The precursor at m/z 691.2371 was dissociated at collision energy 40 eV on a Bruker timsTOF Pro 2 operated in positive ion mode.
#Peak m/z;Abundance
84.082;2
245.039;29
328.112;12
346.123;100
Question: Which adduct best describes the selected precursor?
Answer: [2M+H]+
Question: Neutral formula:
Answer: C17H19N3O3S
Question: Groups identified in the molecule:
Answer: amide; alcohol; benzene ring; piperidine
Question: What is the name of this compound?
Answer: N-[3-(3-hydroxypiperidine-1-carbonyl)phenyl]-3-methyl-1,2-thiazole-4-carboxamide
Question: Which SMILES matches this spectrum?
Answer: Cc1nscc1C(=O)Nc1cccc(C(=O)N2CCCC(O)C2)c1
